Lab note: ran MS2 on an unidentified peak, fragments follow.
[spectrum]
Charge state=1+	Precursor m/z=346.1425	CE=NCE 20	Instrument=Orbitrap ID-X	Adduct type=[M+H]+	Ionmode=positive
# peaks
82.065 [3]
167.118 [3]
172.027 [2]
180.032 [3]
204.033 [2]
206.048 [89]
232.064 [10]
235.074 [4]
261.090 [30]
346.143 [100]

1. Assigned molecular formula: C17H20ClN5O
2. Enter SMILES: O=C(CN1CCN(c2ccc3cc(Cl)cnc3n2)CC1)NC1CC1
